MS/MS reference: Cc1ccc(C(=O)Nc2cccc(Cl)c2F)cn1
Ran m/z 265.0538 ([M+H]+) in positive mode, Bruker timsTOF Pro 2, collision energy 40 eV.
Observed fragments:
    [78.0349,13.0%]
    [92.0504,78.8%]
    [93.0582,100.0%]
    [94.0660,62.2%]
    [110.0609,12.2%]
    [156.0014,12.5%] <C7H4ClFN+>
    [247.0435,13.8%] <C13H9ClFN2+>
    [265.0553,54.3%] <C13H11ClFN2O+>
CCS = 161.0
